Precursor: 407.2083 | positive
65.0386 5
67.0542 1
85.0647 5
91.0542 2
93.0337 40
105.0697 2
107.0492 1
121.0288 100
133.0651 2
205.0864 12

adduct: [M+H]+
formula: C23H26N4O3
precursor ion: C23H27N4O3+
fragments: 205.0864 C12H13O3+, 121.0288 C7H5O2+, 93.0337 C6H5O+, 85.0647 C5H9O+, 65.0386 C5H5+
smiles: O=C(c1cccc(OCC2CCCO2)c1)N1CCCC(c2nnc3ccccn23)C1
instrument: Bruker timsTOF Pro 2
collision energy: 60 eV
ccs: 189.2
